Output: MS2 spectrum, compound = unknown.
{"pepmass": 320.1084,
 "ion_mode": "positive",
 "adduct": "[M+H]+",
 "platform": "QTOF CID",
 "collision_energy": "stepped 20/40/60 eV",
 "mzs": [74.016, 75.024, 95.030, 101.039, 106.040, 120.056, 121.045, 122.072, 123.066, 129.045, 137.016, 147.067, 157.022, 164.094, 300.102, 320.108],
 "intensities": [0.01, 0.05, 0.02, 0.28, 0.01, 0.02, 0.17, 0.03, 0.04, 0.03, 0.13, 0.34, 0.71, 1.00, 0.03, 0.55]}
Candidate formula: C15H15ClFN5. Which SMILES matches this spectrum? Cc1nc(NC(C)c2ccc(F)cc2Cl)c2cnn(C)c2n1. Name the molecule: N-[(1R)-1-(2-chloro-4-fluorophenyl)ethyl]-1,6-dimethyl-1H-pyrazolo[3,4-d]pyrimidin-4-amine.
